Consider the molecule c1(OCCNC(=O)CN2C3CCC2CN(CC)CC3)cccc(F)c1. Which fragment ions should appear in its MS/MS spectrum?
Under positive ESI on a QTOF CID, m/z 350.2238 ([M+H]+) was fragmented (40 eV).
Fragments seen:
350.2249 (36) C19H29FN3O2+, 293.1670 (10) C16H22FN2O2+, 279.1502 (25) C15H20FN2O2+,
167.1549 (17) C10H19N2+, 110.0972 (20) C7H12N+, 96.0815 (23) C6H10N+,
86.0970 (100) C5H12N+, 72.0813 (7) C4H10N+
